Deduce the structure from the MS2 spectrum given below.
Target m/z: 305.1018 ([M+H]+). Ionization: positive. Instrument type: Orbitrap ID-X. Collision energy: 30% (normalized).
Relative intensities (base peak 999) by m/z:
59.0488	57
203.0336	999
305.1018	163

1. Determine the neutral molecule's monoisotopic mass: 304.0947
2. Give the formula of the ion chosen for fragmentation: C16H17O6+
3. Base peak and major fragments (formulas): 203.0336 C11H7O4+, 59.0488 C3H7O+
4. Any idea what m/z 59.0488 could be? C3H7O+
5. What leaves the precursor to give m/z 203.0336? C5H10O2
6. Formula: C16H16O6
7. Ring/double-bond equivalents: 9
8. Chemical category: Phenylpropanoids and polyketides > Coumarins and derivatives
9. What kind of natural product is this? Shikimates and Phenylpropanoids > Coumarins
10. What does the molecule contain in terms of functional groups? alcohol; benzene ring; furan
11. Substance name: Oxypeucedanin
12. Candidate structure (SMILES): c1cc2c(OCC(O)C(C)(C)O)c3ccoc3cc2oc1=O
